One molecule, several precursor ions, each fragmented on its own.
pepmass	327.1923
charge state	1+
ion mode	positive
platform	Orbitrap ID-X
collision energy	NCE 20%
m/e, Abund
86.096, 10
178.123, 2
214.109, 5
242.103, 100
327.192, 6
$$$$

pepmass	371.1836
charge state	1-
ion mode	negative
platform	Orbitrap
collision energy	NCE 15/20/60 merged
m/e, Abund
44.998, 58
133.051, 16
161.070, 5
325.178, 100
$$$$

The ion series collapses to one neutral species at 326.1850 from 327.1923 as [M+H]+; 326.1854 from 371.1836 as [M+HCOO]-.
Question: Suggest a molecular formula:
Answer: C17H22N6O
Question: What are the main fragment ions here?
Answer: from the [M+H]+ precursor, 242.103 C12H12N5O+; 214.109 C11H12N5+; 86.096 C5H12N+
Question: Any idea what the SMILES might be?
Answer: Cc1nnc2ccc(NCC(c3ccco3)N3CCCCC3)nn12
